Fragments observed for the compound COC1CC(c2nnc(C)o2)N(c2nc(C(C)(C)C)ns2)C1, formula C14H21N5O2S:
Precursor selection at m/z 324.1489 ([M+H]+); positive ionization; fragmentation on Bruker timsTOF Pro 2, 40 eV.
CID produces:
strong (>30%): 125.018 [C5H5N2S+] 208.091 [C10H14N3S+] 240.117 [C11H18N3OS+]
medium (5-30%): 157.044
weak (<5%): 89.006 98.006 98.061 [C5H8NO+] 324.149 [C14H22N5O2S+]
Collision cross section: 174.4
